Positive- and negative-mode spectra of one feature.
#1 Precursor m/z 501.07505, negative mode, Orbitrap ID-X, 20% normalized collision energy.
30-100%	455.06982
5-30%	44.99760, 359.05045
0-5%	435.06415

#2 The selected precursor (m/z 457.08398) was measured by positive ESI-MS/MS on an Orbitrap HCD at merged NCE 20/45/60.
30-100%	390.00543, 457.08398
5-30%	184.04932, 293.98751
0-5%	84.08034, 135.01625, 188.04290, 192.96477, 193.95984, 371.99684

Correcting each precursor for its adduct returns 456.0768 from 501.07505 as [M+HCOO]-; 456.0767 from 457.08398 as [M+H]+.
Suggest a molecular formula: C19H20BrF3N4O
Main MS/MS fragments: from the [M+HCOO]- precursor, 455.06982 C19H19BrF3N4O-; 435.06415 C19H18BrF2N4O-; 359.05045 C16H16BrN4O-
Annotated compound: 5-(4-bromophenyl)-2-(1-piperidinylcarbonyl)-7-(trifluoromethyl)-4,5,6,7-tetrahydropyrazolo[1,5-a]pyrimidine
Putative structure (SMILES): O=C(c1cc2n(n1)C(C(F)(F)F)CC(c1ccc(Br)cc1)N2)N1CCCCC1
